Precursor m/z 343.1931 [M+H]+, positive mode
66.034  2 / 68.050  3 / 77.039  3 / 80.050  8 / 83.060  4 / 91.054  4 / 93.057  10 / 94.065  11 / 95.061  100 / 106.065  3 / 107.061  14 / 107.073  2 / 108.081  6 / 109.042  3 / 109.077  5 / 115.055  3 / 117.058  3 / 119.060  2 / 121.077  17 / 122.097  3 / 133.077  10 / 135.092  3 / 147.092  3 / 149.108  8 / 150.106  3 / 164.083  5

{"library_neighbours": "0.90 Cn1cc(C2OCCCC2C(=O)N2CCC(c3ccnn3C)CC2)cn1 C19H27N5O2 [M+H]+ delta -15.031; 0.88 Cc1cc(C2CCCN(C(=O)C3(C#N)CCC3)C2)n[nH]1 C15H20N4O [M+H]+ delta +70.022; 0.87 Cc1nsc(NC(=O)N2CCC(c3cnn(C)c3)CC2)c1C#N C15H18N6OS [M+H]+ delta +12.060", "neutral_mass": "342.1856", "formula": "C19H23FN4O", "smiles": "Cc1n[nH]cc1C1CCN(C(=O)NC2CC2c2cccc(F)c2)CC1", "name": "N-[(1R,2S)-2-(3-fluorophenyl)cyclopropyl]-4-(3-methyl-1H-pyrazol-4-yl)piperidine-1-carboxamide", "instrument": "Bruker timsTOF Pro 2", "collision_energy": "60 eV", "ccs": "192.8"}
